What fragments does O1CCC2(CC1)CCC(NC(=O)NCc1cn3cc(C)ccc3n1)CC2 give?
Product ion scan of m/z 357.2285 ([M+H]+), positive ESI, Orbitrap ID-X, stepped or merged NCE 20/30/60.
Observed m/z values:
(145.076,1.000) C9H9N2+; (162.102,0.752) C9H12N3+; (188.082,0.167) C10H10N3O+; (357.228,0.127) C20H29N4O2+; (119.060,0.043) C7H7N2+
